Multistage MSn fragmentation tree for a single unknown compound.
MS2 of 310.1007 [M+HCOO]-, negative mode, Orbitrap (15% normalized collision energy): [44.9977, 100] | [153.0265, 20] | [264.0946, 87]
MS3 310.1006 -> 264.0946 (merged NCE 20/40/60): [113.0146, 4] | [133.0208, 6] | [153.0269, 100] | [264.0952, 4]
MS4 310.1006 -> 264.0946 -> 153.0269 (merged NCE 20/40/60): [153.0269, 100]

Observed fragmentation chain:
C14H14F2N3O3- -(CH2O2)-> C13H12F2N3O- -(C6H9NO)-> C7H3F2N2-
Question: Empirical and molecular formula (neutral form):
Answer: C13H13F2N3O
Question: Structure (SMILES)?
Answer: Fc1cc2ncn(CCC(=O)NC3CC3)c2cc1F
